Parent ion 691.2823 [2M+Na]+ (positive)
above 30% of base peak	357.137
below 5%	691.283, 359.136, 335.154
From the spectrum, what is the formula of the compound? C16H22N4O2S. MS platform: Bruker timsTOF Pro 2. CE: 20/40/60 eV combined. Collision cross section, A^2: 262.1.
